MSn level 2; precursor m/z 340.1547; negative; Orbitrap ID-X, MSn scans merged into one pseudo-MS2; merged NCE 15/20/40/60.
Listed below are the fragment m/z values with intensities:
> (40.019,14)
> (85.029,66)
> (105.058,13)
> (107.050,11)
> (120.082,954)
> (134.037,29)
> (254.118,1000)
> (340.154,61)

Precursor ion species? [M-H]-. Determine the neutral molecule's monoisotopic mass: 341.1627. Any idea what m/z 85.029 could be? C4H5O2-. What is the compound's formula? C20H23NO4. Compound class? Benzene and substituted derivatives / Phenoxyacetic acid derivatives. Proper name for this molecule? Efaproxiral. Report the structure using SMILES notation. Cc1cc(C)cc(NC(=O)Cc2ccc(OC(C)(C)C(=O)O)cc2)c1.
